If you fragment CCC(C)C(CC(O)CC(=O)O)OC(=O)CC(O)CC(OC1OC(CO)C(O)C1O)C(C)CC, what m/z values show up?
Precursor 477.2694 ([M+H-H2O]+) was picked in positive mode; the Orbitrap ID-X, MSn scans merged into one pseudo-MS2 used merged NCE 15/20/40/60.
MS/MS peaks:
peak_list <- data.frame(mz = c(67.0541, 95.0855, 109.1011, 113.0961, 137.0961, 155.1067, 173.1175, 191.1281),
  intensity = c(216, 659, 214, 999, 214, 553, 707, 224))
